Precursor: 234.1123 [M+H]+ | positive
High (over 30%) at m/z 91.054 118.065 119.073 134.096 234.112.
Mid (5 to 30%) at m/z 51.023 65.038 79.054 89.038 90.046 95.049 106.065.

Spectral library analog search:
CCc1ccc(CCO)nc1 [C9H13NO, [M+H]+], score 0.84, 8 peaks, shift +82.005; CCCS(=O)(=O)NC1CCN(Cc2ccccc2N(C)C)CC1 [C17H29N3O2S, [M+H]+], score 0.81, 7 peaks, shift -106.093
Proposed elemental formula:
C13H15NO3
Product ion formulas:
134.096 C9H12N+; 119.073 C8H9N+; 91.054 C7H7+
Anyone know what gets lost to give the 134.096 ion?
C4H4O3
Identify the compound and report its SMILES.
c1ccc(CC)c(N2CC(C(=O)O)CC2=O)c1
Which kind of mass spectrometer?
Orbitrap ID-X, MSn scans merged into one pseudo-MS2
CE:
NCE 20/30/40/60 merged
